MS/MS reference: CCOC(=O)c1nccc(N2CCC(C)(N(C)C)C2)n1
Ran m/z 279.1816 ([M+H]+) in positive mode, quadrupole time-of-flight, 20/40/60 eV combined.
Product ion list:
mz,intensity,formula
106.065,97,
112.112,95,C7H14N+
118.065,58,
133.076,101,
143.061,83,C9H7N2+
160.087,247,C9H10N3+
162.103,294,C9H12N3+
175.099,71,C9H11N4+
205.145,138,C11H17N4+
207.160,96,C11H19N4+
234.124,334,C12H16N3O2+
279.182,999,C14H23N4O2+
